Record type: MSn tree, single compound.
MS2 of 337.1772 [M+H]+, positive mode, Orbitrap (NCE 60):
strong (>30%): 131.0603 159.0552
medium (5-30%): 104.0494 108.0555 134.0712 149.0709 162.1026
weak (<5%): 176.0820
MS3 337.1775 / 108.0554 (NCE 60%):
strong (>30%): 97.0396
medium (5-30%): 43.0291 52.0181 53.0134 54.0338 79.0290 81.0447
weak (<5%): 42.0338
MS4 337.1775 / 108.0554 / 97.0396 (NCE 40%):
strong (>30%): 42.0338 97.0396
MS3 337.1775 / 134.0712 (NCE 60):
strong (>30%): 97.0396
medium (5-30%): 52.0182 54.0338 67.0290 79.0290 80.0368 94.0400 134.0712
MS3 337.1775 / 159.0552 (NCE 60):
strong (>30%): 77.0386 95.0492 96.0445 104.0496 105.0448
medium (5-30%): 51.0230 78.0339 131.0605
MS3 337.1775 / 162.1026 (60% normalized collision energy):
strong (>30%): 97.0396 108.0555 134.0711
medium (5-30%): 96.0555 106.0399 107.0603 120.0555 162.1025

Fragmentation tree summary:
C18H21N6O+, minus C13H15N3O gives C5H6N3+
C18H21N6O+, minus C11H13N3O gives C7H8N3+
C18H21N6O+, minus C9H14N4 gives C9H7N2O+
C18H21N6O+, minus C9H9N3O gives C9H12N3+
{"formula": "C18H20N6O", "smiles": "Cc1cnc2cc(C(=O)NC3CCCN(c4ncccn4)C3)ccn12"}
